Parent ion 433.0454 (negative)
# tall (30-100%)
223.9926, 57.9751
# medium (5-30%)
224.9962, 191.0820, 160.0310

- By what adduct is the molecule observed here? [M-H]-
- Elemental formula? C18H15FN4O4S2
- Molecular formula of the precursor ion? C18H14FN4O4S2-
- Elucidated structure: COc1ccc(CN(c2ncns2)S(=O)(=O)c2ccc(F)c(C#N)c2)c(OC)c1
- Instrument: Orbitrap ID-X
- Collision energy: NCE 60
